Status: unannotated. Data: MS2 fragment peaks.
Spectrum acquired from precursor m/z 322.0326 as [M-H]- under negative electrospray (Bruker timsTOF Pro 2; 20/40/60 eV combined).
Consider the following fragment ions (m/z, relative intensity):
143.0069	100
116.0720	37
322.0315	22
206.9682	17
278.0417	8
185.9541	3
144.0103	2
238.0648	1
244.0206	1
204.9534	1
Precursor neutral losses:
CO2 (carbon dioxide) to 278.0417
Neutral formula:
C12H15ClFNO4S
What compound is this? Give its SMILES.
CCCN(CC(=O)O)S(=O)(=O)Cc1c(F)cccc1Cl
